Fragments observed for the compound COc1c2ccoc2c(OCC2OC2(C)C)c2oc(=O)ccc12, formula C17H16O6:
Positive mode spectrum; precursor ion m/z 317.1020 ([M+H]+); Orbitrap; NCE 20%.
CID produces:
Major, 30-100%: 231.0292	233.0447. Moderate, 5-30%: 85.0645	67.0539. Minor, 0-5%: 215.0342	299.0923.
